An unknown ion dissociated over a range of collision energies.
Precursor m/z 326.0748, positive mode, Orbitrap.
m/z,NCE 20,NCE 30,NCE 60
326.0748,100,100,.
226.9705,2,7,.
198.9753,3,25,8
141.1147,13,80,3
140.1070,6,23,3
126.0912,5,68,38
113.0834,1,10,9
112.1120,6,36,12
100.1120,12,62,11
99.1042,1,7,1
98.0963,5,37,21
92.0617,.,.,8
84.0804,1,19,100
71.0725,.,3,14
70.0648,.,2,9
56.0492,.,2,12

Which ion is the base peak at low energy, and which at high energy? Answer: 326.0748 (C15H21BrNO2+) and 84.0804 (C5H10N+), respectively.
ADDUCT: [M+H]+
FRAGMENTS: 198.9753 C8H8BrO+, 141.1147 C8H15NO+, 140.1070 C8H14NO+, 126.0912 C7H12NO+, 112.1120 C7H14N+, 100.1120 C6H14N+, 98.0963 C6H12N+, 84.0804 C5H10N+
FORMULA: C15H20BrNO2
SMILES: Cc1cc(OCC(=O)N2CCC(C)CC2)ccc1Br
